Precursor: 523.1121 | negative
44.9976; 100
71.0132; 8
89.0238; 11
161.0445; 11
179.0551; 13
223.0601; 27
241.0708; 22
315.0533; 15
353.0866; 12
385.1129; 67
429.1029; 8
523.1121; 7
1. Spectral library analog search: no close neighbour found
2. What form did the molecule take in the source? [M+HCOO]-
3. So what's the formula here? C19H26O12S
4. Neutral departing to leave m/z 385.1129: C3H6O4S
5. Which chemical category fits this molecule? Lipids and lipid-like molecules / Prenol lipids
6. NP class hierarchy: Terpenoids / Monoterpenoids
7. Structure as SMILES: COC(=O)C1=COC(OC2OC(CO)C(O)C(O)C2O)C2C(COC(=O)SC)=CC(O)C12
8. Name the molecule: Paederosidic acid methyl ester
9. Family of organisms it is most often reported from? Rubiaceae
10. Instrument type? Orbitrap ID-X
11. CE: 20% (normalized)
